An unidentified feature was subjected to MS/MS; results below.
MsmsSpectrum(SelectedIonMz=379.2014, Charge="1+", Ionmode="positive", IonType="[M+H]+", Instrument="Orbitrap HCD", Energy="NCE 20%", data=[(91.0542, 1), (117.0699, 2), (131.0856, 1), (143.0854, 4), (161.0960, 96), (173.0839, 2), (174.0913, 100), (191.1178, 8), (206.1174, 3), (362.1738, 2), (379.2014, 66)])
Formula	C23H26N2O3
Groups	amide; methoxy; benzene ring; indole
Smiles	COc1ccc2[nH]cc(CCNC(=O)C3(c4ccccc4)CCOCC3)c2c1
